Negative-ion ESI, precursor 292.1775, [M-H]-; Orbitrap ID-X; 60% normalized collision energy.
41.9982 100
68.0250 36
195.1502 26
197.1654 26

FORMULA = C14H23N5O2
SMILES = CC(C)C(C)NC(=O)C1CCN(C(=O)c2cn[nH]n2)CC1
